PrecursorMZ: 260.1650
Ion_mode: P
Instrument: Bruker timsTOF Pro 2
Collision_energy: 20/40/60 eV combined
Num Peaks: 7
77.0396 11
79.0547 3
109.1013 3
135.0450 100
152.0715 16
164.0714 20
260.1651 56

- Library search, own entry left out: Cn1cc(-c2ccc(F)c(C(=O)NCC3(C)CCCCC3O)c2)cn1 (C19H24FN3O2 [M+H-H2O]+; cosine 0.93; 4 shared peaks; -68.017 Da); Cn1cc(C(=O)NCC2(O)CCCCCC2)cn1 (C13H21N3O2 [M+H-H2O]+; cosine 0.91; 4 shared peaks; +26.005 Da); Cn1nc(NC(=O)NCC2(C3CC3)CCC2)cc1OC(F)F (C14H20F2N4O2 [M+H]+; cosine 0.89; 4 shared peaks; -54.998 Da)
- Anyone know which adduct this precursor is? [M+H-CH3OH]+
- Provide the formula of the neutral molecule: C17H25NO3
- Formula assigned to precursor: C16H22NO2+
- Structural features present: amide, methoxy, furan
- What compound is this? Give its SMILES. o1cc2c(c1C(=O)NCC1(C)CCC(OC)CC1)CCC2
